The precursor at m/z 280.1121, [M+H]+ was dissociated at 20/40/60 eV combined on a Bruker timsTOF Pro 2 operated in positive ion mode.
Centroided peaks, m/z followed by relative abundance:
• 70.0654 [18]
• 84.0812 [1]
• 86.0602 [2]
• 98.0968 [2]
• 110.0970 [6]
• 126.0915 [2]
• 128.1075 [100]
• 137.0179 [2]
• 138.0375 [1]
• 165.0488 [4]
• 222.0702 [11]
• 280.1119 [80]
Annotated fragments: 222.0702 C10H12N3OS+; 128.1075 C7H14NO+; 70.0654 C4H8N+. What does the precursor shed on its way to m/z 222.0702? C3H6O. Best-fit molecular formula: C13H17N3O2S. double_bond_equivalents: 7. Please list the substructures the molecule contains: amide, tertiary amine, nitrile, morpholine, thiophene. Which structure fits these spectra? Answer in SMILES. CC1CN(CC(=O)Nc2sccc2C#N)C(C)CO1. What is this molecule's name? N-(3-cyanothiophen-2-yl)-2-(2,5-dimethylmorpholin-4-yl)acetamide.
